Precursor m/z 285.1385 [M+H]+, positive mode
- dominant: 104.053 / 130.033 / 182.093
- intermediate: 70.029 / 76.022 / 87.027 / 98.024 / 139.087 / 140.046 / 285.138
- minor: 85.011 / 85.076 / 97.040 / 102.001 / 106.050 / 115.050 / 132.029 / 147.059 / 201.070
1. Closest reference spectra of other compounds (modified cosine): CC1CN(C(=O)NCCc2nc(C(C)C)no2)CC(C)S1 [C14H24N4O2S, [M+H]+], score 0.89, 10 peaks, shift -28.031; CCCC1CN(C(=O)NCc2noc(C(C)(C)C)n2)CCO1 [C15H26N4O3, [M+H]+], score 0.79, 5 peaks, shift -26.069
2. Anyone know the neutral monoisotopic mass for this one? 284.1307
3. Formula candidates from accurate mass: C12H20N4O2S (+1.9 ppm), C11H22ClFN2O3 (+3.3 ppm), C11H25ClN2O2S (-4.6 ppm), C11H24O6S (+6.6 ppm); 23 CHNOPSFCl formulas within 10 ppm
4. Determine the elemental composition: C12H20N4O2S
5. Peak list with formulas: 182.093 C8H12N3O2+; 140.046 C5H6N3O2+; 139.087 C7H11N2O+; 130.033 C5H8NOS+; 104.053 C4H10NS+; 87.027 C4H7S+; 76.022 C2H6NS+; 70.029 C3H4NO+
6. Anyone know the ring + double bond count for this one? 5
7. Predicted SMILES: C(CNC(=O)N1CCSCC1)c1nc(C(C)C)no1
8. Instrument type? Bruker timsTOF Pro 2
9. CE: 20/40/60 eV combined
10. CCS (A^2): 168.3
